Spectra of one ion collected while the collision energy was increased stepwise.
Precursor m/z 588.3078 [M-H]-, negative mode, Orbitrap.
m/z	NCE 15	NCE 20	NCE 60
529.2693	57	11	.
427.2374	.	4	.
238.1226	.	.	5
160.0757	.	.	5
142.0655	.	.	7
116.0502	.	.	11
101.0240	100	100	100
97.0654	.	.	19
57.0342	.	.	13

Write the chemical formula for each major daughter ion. 529.2693 C32H37N2O5-, 116.0502 C8H6N-, 97.0654 C6H9O-. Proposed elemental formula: C34H43N3O6. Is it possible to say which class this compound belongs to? Indoles. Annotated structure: CC(=O)NC1CC(=O)C23C(=O)NC(Cc4c[nH]c5ccccc45)C2C(C)=C(C)C(O)C3C=CCC(C)C=C(C)C(O)C1O.
